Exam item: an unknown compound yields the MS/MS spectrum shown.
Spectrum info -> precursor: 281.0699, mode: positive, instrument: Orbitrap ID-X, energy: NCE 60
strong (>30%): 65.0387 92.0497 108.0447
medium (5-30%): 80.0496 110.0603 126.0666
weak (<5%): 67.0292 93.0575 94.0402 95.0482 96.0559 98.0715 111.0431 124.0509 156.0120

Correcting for [M+H]+, the parent compound comes out at 281.0699 - 1.0073 = 280.0626 Da.
Taking C11H12N4O3S from the 24 candidates at 5 ppm (-1.4 ppm error, RDBE 8).
MS2 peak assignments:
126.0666 C5H8N3O+, loss of C6H5NO2S
96.0559 C4H6N3+, loss of C7H7NO3S
92.0497 C6H6N+, loss of C5H7N3O3S
Putative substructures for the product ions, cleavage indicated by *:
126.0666 *Nc1nccnc1OC
96.0559 *Nc1nccnc1*
92.0497 *c1ccc(N)cc1
Chemical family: Benzenesulfonamides
The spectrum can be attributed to Sulfalene, C11H12N4O3S, COc1nccnc1NS(=O)(=O)c1ccc(N)cc1.
